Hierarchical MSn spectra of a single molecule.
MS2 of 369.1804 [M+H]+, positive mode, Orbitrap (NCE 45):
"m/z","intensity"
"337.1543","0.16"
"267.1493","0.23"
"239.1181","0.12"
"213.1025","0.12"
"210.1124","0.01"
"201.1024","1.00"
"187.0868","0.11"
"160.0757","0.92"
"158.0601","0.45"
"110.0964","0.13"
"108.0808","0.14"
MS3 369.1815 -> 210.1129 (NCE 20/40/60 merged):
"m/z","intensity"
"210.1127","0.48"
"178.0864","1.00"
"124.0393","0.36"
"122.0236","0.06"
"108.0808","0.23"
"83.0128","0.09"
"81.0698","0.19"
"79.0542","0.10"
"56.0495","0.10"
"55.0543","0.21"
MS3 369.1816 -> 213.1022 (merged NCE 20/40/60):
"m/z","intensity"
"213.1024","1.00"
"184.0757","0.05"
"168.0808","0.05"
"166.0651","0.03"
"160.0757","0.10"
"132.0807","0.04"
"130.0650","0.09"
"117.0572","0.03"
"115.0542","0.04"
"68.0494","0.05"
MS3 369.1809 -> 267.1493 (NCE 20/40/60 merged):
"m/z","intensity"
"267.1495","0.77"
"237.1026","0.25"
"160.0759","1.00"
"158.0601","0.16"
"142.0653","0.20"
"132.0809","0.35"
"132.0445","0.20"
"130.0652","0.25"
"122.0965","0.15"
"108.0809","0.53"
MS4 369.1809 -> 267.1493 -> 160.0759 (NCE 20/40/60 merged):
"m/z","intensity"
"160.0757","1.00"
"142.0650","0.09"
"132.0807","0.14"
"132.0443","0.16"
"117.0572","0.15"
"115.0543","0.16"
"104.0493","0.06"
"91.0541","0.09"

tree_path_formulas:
C21H25N2O4+ -(C10H9NO)-> C11H16NO3+
C21H25N2O4+ -(C8H12O3)-> C13H13N2O+
C21H25N2O4+ -(C4H6O3)-> C17H19N2O+ -(C7H9N)-> C10H10NO+
{"formula": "C21H24N2O4", "class": "Organoheterocyclic compounds / Indolizidines", "name": "Uncarine A", "smiles": "COC(=O)C1=COC(C)C2CN3CCC4(C(=O)Nc5ccccc54)C3CC12", "main_family": "Rubiaceae"}
